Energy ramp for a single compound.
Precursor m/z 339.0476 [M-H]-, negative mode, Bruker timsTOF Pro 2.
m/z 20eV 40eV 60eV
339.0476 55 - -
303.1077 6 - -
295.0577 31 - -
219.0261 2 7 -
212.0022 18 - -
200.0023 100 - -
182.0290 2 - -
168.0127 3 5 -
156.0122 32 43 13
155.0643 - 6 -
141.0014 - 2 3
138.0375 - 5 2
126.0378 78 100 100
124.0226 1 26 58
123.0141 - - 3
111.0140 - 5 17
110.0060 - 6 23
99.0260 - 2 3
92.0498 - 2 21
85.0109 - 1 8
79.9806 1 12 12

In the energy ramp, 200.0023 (C7H6NO4S-) starts as the base peak and 126.0378 (C6H8NS-) ends as it.
{"fragments": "295.0577 C13H15N2O2S2-; 212.0022 C8H6NO4S-; 200.0023 C7H6NO4S-; 156.0122 C6H6NO2S-; 126.0378 C6H8NS-; 124.0226 C6H6NS-; 110.0060 C5H4NS-; 79.9806 H2NO2S-", "formula": "C14H16N2O4S2", "smiles": "CCc1cnc(CCNS(=O)(=O)c2cccc(C(=O)O)c2)s1"}
